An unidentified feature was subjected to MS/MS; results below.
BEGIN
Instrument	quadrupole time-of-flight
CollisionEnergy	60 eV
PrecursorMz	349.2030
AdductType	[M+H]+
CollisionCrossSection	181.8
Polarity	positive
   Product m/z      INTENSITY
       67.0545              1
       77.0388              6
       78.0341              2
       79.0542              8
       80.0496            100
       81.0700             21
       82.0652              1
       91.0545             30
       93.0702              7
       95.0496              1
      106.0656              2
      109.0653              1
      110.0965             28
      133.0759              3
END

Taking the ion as [M+H]+, the neutral mass is 349.2030 - 1.0073 = 348.1957 Da.
Neutral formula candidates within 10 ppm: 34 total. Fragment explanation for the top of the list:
C18H25FN4O2 -1.2 ppm, 100%
C21H24N4O +2.0 ppm, 100%
C19H29N2O2P -2.7 ppm, 100%
C16H24F4N4 +5.8 ppm, 100%
C14H21FN10 +6.5 ppm, 100%
Spectrum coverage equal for C21H24N4O and C16H24F4N4. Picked C21H24N4O, +2.0 ppm, RDBE 12.
Proposed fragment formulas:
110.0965 C7H12N+, loss of C14H13N3O
93.0702 C7H9+, loss of C14H16N4O
91.0545 C7H7+, loss of C14H18N4O; benzyl/tropylium
81.0700 C6H9+, loss of C15H16N4O
80.0496 C5H6N+, loss of C16H19N3O
79.0542 C6H7+, loss of C15H18N4O
77.0388 C6H5+, loss of C15H20N4O; phenyl
Structural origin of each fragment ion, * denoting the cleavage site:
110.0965 *N1CC2CCCC2(*)C1
93.0702 *Cc1ccccc1
91.0545 *Cc1ccccc1
80.0496 *Cc1cc[nH]c1
On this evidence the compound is 5-[(3aS,6aS)-2-[(1H-pyrrol-3-yl)methyl]-octahydrocyclopenta[c]pyrrol-3a-yl]-3-benzyl-1,2,4-oxadiazole (C21H24N4O), SMILES c1ccc(Cc2noc(C34CCCC3CN(Cc3cc[nH]c3)C4)n2)cc1.
